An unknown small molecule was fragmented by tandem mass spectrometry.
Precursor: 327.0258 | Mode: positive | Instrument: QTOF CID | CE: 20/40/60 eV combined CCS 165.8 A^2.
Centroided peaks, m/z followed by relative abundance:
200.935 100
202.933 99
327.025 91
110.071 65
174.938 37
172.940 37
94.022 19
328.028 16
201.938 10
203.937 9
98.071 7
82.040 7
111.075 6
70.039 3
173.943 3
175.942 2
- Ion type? [M+H]+
- Computed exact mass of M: 326.0179
- Looking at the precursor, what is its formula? C12H13BrFN4O+
- Fragmentation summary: 200.935 C7H3BrFO+, 172.940 C6H3BrF+, 110.071 C5H8N3+, 98.071 C4H8N3+, 94.022 C6H3F+, 82.040 C3H4N3+, 70.039 C2H4N3+
- Formula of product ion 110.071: C5H8N3+
- Determine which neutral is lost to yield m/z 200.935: C5H10N4
- Neutral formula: C12H12BrFN4O
- Rings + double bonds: 8
- Substructure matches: amide; benzene ring; aryl fluoride; aryl bromide
- Which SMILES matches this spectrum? CCn1cnnc1CNC(=O)c1cc(Br)ccc1F
- What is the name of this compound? 5-bromo-N-[(4-ethyl-4H-1,2,4-triazol-3-yl)methyl]-2-fluorobenzamide
